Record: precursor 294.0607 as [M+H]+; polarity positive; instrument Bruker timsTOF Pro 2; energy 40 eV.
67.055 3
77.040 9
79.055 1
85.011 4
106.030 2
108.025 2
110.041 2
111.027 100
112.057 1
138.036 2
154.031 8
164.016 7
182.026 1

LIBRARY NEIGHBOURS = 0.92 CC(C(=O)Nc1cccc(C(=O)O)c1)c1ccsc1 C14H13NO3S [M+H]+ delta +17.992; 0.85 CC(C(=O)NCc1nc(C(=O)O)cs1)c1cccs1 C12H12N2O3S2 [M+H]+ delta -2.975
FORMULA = C14H12FNO3S
FRAGMENTS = 154.031 C7H5FNO2+
RDBE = 9
SMILES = CC(C(=O)Nc1cc(C(=O)O)ccc1F)c1ccsc1
